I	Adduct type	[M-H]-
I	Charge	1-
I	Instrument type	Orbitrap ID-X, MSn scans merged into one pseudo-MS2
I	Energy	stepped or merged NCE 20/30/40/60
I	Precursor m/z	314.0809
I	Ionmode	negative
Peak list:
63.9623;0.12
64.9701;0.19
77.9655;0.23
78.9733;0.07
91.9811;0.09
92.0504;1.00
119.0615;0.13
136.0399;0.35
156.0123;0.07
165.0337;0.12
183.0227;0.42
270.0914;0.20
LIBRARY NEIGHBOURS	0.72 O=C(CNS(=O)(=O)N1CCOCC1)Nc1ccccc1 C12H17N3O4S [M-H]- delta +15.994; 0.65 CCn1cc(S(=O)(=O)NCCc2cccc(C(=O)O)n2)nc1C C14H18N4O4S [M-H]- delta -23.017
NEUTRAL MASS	315.0889
CANDIDATE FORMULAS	C12H17N3O5S (-2.3 ppm), C10H11F2N7O3 (-3.1 ppm), C13H18NO6P (+3.2 ppm), C12H14F5NO3 (-3.8 ppm); 29 CHNOPSFCl formulas within 5 ppm
FORMULA	C12H17N3O5S
SMILES	O=C(O)c1cccc(CCNS(=O)(=O)N2CCOCC2)n1
